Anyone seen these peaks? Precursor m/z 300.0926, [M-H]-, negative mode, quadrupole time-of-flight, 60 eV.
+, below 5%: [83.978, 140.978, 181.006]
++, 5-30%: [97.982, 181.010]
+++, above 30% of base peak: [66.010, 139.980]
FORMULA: C14H15N5OS
GROUPS: thioether; benzene ring
SMILES: Cc1cccc(C(C)Sc2nnc3nc(O)c(C)nn23)c1
